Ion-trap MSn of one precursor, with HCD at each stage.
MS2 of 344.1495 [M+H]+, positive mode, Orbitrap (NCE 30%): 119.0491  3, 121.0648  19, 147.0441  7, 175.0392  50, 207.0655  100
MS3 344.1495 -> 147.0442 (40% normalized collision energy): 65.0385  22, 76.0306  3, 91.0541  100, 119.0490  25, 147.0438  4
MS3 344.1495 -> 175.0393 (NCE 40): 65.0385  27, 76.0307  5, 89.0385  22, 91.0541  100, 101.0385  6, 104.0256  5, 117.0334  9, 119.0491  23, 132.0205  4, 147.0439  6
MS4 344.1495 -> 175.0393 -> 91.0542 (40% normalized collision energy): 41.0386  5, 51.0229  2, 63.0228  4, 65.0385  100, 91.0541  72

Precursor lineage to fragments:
C19H22NO5+ -(C10H15NO3)-> C9H7O2+
C19H22NO5+ -(C9H15NO2)-> C10H7O3+ -(C3O3)-> C7H7+
Formula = C19H21NO5
Smiles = C(=CC(=O)NCCc1ccc(O)cc1)c1cc(OC)c(O)c(OC)c1
Name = N-Trans-Sinapoyltyramine
